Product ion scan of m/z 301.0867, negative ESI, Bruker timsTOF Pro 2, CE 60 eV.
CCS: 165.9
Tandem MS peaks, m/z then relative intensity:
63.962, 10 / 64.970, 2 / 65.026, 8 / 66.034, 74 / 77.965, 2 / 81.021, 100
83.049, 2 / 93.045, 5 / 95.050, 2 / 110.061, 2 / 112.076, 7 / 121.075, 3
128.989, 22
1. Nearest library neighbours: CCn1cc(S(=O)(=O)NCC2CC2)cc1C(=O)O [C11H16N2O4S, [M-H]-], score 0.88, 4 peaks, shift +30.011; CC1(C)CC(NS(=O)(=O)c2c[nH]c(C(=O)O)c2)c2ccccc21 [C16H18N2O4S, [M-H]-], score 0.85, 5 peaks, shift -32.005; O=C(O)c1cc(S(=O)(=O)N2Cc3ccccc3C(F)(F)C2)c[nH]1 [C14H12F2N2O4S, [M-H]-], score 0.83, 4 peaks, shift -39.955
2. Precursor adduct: [M-H]-
3. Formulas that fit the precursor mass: C12H18N2O5S (+1.1 ppm), C7H13F3N6O4 (-3.5 ppm), C10H17F3N2O3S (+9.2 ppm), C12H19ClN4OS (-9.4 ppm); 58 CHNOPSFCl formulas within 10 ppm
4. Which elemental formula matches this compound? C12H18N2O5S
5. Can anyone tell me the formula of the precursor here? C12H17N2O5S-
6. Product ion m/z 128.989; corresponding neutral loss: C8H14NO3
7. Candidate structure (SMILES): [nH]1cc(S(=O)(=O)NCC2(CCOC)CC2)cc1C(=O)O
